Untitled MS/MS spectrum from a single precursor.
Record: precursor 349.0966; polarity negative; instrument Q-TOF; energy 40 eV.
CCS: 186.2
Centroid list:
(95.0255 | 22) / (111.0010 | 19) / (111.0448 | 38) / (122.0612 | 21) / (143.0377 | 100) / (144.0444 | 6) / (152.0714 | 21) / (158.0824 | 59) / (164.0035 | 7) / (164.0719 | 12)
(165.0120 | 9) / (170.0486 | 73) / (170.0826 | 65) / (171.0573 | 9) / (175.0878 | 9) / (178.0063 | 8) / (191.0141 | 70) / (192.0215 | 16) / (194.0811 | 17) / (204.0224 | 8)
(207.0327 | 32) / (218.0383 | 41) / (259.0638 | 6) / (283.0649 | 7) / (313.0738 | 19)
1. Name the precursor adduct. [M-H]-
2. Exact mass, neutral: 350.1033
3. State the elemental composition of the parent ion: C17H18ClN2O4-
4. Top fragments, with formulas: 218.0383 C12H9ClNO-, 170.0826 C8H12NO3-, 170.0486 C10H6N2O-, 158.0824 C7H12NO3-, 111.0448 C6H7O2-
5. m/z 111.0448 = C6H7O2-
6. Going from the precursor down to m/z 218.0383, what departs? C5H9NO3
7. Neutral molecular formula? C17H19ClN2O4
8. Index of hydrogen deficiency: 9
9. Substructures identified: carboxylic acid, secondary amine, benzene ring, aryl chloride
10. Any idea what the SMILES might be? O=C(O)CC1(NCc2cc(-c3ccc(Cl)cc3)no2)CCOCC1
